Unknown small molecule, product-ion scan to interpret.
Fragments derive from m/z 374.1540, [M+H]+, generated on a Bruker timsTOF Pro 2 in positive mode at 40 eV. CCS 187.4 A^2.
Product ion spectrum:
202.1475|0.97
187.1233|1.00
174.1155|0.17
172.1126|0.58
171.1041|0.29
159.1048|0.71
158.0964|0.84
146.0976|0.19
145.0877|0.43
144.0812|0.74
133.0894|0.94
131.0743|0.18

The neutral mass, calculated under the [M+H]+ assumption, is 374.1540 - 1.0073 = 373.1467 Da.
formula_candidates=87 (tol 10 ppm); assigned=C19H23N3O3S; error=+1.9 ppm; rdbe=10
Assigned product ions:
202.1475 C13H18N2+, loss of C6H6NO3S
187.1233 C12H15N2+, loss of C7H9NO3S
172.1126 C12H14N+, loss of C7H10N2O3S
171.1041 C12H13N+, loss of C7H11N2O3S
159.1048 C11H13N+, loss of C8H11N2O3S
158.0964 C11H12N+, loss of C8H12N2O3S
146.0976 C10H12N+, loss of C9H12N2O3S
144.0812 C10H10N+, loss of C9H14N2O3S
133.0894 C9H11N+, loss of C10H13N2O3S
Assign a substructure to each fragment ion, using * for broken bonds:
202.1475 *N1c2ccc(C)cc2C2CN(C)CCC21
The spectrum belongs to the C19H23N3O3S compound COc1ccc(S(=O)(=O)N2c3ccc(C)cc3C3CN(C)CCC32)cn1.
